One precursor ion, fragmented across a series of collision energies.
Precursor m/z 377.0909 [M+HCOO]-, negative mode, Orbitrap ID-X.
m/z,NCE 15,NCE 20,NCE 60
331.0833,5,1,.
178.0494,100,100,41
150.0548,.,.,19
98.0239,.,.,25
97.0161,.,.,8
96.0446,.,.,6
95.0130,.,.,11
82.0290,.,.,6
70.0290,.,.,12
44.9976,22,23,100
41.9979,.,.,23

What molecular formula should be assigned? C17H17ClN2O3. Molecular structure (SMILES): Cc1ccc(N2CC(C(=O)NCc3ccco3)CC2=O)cc1Cl. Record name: 1-(3-chloro-4-methylphenyl)-N-(furan-2-ylmethyl)-5-oxopyrrolidine-3-carboxamide.
